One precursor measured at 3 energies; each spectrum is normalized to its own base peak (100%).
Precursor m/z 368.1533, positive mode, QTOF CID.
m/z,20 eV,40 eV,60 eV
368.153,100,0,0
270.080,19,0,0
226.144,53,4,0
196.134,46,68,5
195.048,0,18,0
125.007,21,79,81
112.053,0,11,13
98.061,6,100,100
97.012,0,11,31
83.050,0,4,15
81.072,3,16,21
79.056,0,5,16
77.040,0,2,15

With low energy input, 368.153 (C18H26NO5S+) is the prominent product ion; with high energy input, 98.061 (C5H8NO+) is.
Adduct	[M+H]+
Fragments	270.080 C12H16NO4S+, 226.144 C12H20NO3+, 196.134 C11H18NO2+, 195.048 C10H11O2S+, 125.007 C6H5OS+, 112.053 C6H8O2+, 98.061 C5H8NO+, 97.012 C5H5S+
Formula	C18H25NO5S
Name	4-(benzenesulfonyl)-N-(3-hydroxy-2,2-dimethylcyclobutyl)oxane-4-carboxamide
Smiles	CC1(C)C(O)CC1NC(=O)C1(S(=O)(=O)c2ccccc2)CCOCC1
